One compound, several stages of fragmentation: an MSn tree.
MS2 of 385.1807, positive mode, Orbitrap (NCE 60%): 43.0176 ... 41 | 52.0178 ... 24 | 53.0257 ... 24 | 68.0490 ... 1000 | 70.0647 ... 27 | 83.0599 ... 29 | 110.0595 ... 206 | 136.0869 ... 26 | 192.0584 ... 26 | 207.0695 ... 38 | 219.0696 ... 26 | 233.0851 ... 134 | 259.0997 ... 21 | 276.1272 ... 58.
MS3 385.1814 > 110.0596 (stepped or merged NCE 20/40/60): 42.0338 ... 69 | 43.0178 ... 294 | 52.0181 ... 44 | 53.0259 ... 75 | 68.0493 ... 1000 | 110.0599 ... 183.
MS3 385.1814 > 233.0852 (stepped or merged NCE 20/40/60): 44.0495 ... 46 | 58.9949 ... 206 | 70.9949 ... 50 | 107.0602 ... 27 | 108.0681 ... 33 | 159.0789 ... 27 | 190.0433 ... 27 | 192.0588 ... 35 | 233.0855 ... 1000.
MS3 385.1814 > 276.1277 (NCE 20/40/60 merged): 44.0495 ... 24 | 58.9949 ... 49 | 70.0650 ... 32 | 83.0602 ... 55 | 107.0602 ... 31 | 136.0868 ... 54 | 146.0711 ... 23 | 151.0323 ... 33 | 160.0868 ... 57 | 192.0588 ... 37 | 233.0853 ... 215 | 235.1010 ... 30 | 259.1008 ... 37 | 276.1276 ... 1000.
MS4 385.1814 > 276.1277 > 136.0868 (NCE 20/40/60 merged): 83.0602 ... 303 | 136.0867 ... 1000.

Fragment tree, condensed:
C19H25N6OS+ -(C13H17N5S)-> C6H8NO+
C19H25N6OS+ -(C8H12N2O)-> C11H13N4S+
C19H25N6OS+ -(C6H7NO)-> C13H18N5S+ -(C6H8N2S)-> C7H10N3+
1. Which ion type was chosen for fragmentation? [M+H]+
2. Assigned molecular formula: C19H24N6OS
3. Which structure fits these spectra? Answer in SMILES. Cc1nc(C)c(-c2ccc(N3CCN(Cc4c(C)noc4C)CC3)nn2)s1
